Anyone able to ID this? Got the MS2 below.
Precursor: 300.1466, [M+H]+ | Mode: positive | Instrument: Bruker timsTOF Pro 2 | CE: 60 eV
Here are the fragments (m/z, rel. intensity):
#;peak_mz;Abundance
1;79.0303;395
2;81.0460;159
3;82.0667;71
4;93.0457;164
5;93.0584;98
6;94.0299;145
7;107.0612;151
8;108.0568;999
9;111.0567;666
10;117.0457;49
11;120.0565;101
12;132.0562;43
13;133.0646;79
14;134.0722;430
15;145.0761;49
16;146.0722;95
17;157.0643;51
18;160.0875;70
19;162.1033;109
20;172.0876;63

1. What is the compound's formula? C15H17N5O2
2. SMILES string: O=C(Nc1ncccc1O)C1CCN(c2cnccn2)CC1
3. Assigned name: N-(3-hydroxypyridin-2-yl)-1-(pyrazin-2-yl)piperidine-4-carboxamide
